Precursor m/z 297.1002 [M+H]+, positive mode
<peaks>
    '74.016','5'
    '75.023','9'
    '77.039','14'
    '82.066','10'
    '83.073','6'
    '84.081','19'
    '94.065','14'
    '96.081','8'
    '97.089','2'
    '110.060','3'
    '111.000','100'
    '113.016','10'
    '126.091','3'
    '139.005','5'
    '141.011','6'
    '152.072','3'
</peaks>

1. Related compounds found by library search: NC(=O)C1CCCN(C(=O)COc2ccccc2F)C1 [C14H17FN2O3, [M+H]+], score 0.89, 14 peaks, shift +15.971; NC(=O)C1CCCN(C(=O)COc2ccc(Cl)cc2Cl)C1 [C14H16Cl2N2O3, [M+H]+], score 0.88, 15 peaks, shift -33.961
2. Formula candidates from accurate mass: C14H17ClN2O3 (+0.5 ppm), C12H16N4O3S (-4.7 ppm), C12H22ClO4P (-5.1 ppm); 39 CHNOPSFCl formulas within 10 ppm
3. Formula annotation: C14H17ClN2O3
4. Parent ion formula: C14H18ClN2O3+
5. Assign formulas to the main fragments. 111.000 C6H4Cl+; 84.081 C5H10N+; 77.039 C6H5+
6. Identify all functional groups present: amide, benzene ring, piperidine, aryl chloride
7. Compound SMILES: NC(=O)C1CCCN(C(=O)COc2ccc(Cl)cc2)C1
8. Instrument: Bruker timsTOF Pro 2
9. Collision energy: 60 eV
10. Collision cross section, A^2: 167.4
